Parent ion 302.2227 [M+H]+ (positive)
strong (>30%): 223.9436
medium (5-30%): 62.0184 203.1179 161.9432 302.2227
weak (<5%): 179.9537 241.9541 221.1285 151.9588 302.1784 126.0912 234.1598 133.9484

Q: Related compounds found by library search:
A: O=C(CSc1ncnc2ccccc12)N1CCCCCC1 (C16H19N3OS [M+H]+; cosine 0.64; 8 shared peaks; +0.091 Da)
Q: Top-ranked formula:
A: C18H27N3O
Q: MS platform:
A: Orbitrap ID-X
Q: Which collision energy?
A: NCE 15
